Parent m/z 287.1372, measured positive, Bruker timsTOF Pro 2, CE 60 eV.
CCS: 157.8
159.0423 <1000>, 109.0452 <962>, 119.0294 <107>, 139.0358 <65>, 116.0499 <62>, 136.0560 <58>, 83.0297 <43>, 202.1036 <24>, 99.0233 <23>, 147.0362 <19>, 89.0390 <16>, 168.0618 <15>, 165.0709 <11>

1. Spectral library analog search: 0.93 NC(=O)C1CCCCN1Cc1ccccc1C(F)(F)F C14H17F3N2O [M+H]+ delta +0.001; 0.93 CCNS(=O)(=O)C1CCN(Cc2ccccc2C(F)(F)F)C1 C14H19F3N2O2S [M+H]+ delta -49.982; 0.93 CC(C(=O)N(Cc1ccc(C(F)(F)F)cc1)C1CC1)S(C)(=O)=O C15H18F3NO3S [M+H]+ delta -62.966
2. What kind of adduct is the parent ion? [M+H]+
3. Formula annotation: C14H17F3N2O
4. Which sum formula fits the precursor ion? C14H18F3N2O+
5. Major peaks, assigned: 159.0423 C8H6F3+; 139.0358 C8H5F2+; 136.0560 C8H7FN+; 119.0294 C8H4F+; 109.0452 C7H6F+
6. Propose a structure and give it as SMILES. NC(=O)C1(NCc2ccccc2C(F)(F)F)CCCC1
